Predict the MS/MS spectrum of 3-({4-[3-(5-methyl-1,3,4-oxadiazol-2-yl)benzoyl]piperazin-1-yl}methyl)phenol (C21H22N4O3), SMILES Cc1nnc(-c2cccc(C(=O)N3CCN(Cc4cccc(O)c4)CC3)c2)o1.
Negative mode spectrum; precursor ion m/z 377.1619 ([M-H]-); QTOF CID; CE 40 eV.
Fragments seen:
102.036 5 C7H4N-
106.042 32
107.051 16 C7H7O-
134.061 9 C8H8NO-
146.061 8 C9H8NO-
159.057 15 C9H7N2O-
171.056 5 C10H7N2O-
189.103 13 C11H13N2O-
214.098 7 C12H12N3O-
217.097 10 C12H13N2O2-
255.088 7 C13H11N4O2-
271.120 14 C14H15N4O2-
293.126 6
295.144 8 C18H19N2O2-
320.142 76
377.162 100 C21H21N4O3-
Collision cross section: 199.5
